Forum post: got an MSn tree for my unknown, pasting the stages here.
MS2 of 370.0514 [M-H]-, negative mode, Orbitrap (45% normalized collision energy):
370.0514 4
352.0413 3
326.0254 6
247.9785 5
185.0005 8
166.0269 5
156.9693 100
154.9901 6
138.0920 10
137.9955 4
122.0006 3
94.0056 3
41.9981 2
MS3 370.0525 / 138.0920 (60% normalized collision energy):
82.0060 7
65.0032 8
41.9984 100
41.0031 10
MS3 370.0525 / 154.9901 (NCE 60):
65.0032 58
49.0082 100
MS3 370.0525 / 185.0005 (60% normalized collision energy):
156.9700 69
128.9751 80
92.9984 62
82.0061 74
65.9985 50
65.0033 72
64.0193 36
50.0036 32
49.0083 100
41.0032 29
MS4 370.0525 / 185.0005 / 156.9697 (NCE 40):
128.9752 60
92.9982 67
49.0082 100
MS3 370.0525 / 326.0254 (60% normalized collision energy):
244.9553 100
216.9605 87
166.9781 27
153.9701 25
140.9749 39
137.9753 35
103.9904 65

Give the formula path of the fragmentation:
C16H17ClNO5S-, minus C8H5ClO4S gives C8H12NO-
C16H17ClNO5S-, minus C9H13NO3S gives C7H4ClO2-
C16H17ClNO5S-, minus C2H4O gives C14H13ClNO4S-
Q: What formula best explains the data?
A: C16H18ClNO5S
Q: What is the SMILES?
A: O=C(CC1CCC2CC12)NS(=O)(=O)c1cc2c(cc1Cl)OCCO2
